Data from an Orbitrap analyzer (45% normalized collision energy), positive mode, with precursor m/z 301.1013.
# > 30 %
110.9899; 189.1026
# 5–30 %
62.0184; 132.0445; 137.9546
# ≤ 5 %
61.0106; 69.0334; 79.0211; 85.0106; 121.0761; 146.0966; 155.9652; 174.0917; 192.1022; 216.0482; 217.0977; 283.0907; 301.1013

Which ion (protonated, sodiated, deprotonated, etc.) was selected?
[M+H]+
Neutral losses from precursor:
H2O (water) to 283.0907
Predicted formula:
C16H16N2O2S
Which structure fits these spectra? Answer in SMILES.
Cc1cc(NC(=O)c2ccsc2)ccc1N1CCCC1=O
